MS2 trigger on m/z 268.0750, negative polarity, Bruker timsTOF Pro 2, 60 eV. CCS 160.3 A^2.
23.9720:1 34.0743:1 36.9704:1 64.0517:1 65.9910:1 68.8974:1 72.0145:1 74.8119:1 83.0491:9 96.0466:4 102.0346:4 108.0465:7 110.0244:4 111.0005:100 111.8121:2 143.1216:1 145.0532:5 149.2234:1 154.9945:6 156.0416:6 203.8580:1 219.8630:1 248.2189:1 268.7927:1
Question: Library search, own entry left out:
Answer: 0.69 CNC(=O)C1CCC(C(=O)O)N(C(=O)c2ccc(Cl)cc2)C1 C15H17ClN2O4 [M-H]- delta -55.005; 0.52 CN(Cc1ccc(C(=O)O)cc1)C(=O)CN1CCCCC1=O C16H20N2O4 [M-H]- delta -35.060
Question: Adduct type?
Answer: [M-H]-
Question: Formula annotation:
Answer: C13H16ClNO3
Question: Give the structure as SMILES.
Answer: O=C(NC1(CCO)CCOC1)c1ccc(Cl)cc1
Question: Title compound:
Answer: 4-chloro-N-[3-(2-hydroxyethyl)oxolan-3-yl]benzamide
